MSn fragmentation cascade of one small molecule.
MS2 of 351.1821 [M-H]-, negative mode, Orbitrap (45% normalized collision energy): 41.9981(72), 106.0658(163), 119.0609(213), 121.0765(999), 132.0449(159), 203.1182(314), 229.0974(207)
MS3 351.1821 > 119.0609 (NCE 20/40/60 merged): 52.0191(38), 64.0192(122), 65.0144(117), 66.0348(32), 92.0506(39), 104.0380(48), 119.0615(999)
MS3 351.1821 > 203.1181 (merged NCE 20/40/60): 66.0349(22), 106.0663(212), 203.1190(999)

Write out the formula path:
C20H23N4O2- -(C13H16N2O2)-> C7H7N2-
C20H23N4O2- -(C8H8N2O)-> C12H15N2O-
Formula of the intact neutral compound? C20H24N4O2. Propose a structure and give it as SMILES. Cc1ccc(C(=O)NCC2CC2)cc1NC(=O)c1cnn2c1CCCC2.
